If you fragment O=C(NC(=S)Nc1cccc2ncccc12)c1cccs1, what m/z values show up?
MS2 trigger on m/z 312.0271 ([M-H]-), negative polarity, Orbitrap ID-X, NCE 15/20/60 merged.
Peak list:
41.998 34 CNO-
82.995 9
126.001 100 C5H4NOS-
168.056 3
